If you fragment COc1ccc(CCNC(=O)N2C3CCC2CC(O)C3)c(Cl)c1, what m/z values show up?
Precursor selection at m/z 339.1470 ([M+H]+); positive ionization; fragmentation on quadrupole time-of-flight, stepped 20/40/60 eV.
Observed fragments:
Strong (above 30% of base peak):
93.0702 [C7H9+], 128.1072 [C7H14NO+], 339.1476 [C17H24ClN2O3+]
Medium (5-30%):
77.0390 [C6H5+], 84.0813 [C5H10N+], 91.0547 [C7H7+], 154.0865 [C8H12NO2+], 169.0418 [C9H10ClO+]
